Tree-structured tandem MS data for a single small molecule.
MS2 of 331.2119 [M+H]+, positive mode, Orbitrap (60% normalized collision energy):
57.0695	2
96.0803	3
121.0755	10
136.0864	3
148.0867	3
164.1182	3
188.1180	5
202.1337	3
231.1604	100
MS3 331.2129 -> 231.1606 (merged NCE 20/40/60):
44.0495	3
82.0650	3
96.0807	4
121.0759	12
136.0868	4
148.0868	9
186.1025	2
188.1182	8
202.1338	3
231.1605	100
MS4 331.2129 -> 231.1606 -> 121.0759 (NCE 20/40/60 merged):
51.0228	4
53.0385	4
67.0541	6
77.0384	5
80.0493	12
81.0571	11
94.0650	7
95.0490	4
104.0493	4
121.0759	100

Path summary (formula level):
C18H27N4O2+ -(C5H8O2)-> C13H19N4+ -(C6H10N2)-> C7H9N2+
Question: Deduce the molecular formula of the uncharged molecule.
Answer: C18H26N4O2
Question: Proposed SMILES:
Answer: CC(C)(C)OC(=O)N1CC2CN(c3cc4c(nn3)CCC4)CC2C1
